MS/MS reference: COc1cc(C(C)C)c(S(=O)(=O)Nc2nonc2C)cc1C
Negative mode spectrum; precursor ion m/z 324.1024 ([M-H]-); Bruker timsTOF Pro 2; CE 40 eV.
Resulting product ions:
pic 133.1023 / 43 C10H13-; pic 148.0890 / 21; pic 164.0845 / 5; pic 227.0753 / 100 C11H15O3S-; pic 228.0525 / 29; pic 243.0700 / 8; pic 252.0575 / 19; pic 267.0810 / 6
Ion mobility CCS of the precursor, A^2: 175.7
